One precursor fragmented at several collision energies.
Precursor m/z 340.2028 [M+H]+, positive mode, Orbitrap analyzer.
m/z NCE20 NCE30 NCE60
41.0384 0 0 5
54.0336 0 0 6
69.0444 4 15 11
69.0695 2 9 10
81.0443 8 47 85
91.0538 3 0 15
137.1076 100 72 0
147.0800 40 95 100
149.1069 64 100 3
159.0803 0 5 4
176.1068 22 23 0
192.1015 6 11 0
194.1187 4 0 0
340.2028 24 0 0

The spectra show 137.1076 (C8H13N2+) as the strongest signal at low energy, with 147.0800 (C10H11O+) taking its place at high energy.
1. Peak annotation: 192.1015 C11H14NO2+; 176.1068 C11H14NO+; 149.1069 C9H13N2+; 147.0800 C10H11O+; 137.1076 C8H13N2+; 91.0538 C7H7+; 81.0443 C4H5N2+; 69.0695 C5H9+
2. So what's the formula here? C20H25N3O2
3. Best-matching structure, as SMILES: COc1cccc2c1C(C(=O)NCc1cnn(CC3CCC3)c1)CC2
4. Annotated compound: N-{[1-(cyclobutylmethyl)-1H-pyrazol-4-yl]methyl}-7-methoxy-2,3-dihydro-1H-indene-1-carboxamide
